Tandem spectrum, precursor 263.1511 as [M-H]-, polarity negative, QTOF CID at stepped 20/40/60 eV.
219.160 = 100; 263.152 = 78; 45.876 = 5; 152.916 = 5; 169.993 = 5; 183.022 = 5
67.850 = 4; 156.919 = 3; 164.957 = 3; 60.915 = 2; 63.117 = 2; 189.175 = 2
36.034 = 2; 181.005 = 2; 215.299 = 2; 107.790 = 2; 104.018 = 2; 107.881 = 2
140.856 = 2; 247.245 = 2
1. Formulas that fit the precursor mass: C13H20N4O2 (-0.9 ppm), C8H21ClN8 (+2.3 ppm), C12H24O6 (+4.1 ppm), C12H25ClN2O2 (-7.9 ppm), C11H19F3N4 (+8.3 ppm); 10 CHNOPSFCl formulas within 10 ppm
2. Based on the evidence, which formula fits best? C13H20N4O2
3. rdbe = 6
4. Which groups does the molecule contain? carboxylic acid; piperidine; pyrimidine
5. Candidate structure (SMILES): CN(C)c1nccc(N2CCCC(CC(=O)O)C2)n1
6. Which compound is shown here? 2-{1-[2-(dimethylamino)pyrimidin-4-yl]piperidin-3-yl}acetic acid
